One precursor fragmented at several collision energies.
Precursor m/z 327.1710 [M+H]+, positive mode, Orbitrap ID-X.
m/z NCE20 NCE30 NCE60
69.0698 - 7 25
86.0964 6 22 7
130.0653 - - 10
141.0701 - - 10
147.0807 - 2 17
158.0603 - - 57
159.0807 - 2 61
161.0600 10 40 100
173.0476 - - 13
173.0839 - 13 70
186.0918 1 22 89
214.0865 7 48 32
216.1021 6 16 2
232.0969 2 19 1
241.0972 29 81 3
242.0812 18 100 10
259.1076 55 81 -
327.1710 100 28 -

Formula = C19H22N2O3
Smiles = CC1Cc2cc(-c3cc(CC(=O)NC4CCCC4)no3)ccc2O1
